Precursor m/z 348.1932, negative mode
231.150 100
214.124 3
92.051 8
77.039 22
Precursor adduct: [M+HCOO]-. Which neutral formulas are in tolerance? C17H25N3O2 (+1.1 ppm), C14H26FN3O3 (-2.7 ppm), C12H25F4N3O (+5.3 ppm); 10 CHNOPSFCl formulas within 10 ppm. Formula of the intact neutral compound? C17H25N3O2. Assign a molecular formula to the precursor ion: C18H26N3O4-. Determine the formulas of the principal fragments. 231.150 C14H19N2O-, 92.051 C6H6N-, 77.039 C6H5-. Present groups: amide; urea; benzene ring. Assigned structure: CCNC(=O)NC1(C(=O)NC(C)c2ccccc2)CCCC1. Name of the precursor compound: 1-[(ethylcarbamoyl)amino]-N-(1-phenylethyl)cyclopentane-1-carboxamide. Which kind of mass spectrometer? Bruker timsTOF Pro 2. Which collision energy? 60 eV. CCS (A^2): 183.4.
